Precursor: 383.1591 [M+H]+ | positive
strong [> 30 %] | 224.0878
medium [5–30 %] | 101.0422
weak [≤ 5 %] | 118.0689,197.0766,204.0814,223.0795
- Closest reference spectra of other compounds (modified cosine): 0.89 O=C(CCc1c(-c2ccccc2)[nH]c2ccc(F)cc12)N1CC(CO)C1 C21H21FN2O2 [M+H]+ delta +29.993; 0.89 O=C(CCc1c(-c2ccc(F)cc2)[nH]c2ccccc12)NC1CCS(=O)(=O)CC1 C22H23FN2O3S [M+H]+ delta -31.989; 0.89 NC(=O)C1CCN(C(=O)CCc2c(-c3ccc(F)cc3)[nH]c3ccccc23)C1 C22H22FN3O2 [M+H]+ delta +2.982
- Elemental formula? C22H23FN2OS
- Fragment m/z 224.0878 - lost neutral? C7H13NOS
- Which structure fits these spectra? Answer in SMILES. O=C(CCc1c(-c2ccccc2)[nH]c2ccc(F)cc12)NC1CCSCC1
- Instrument: Bruker timsTOF Pro 2
- Which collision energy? 40 eV
- CCS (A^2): 192.8
